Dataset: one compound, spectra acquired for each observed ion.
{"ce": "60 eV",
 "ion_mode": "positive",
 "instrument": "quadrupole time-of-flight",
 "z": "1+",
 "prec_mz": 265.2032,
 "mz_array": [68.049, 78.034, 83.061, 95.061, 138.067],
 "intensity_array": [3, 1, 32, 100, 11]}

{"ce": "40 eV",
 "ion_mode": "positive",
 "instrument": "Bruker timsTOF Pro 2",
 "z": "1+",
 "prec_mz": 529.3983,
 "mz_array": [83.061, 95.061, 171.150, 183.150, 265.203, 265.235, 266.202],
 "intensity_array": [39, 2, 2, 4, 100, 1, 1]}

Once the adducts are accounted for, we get 264.1959 from 265.2032 as [M+H]+, 264.1955 from 529.3983 as [2M+H]+.
1. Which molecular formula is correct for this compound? C14H24N4O
2. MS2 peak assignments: from the [2M+H]+ precursor, 265.203 C14H25N4O+, 183.150 C10H19N2O+, 83.061 C4H7N2+
3. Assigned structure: C1CC(C)CCC1CNC(=O)NCc1c[nH]nc1C
4. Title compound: 3-[(3-methyl-1H-pyrazol-4-yl)methyl]-1-[(4-methylcyclohexyl)methyl]urea
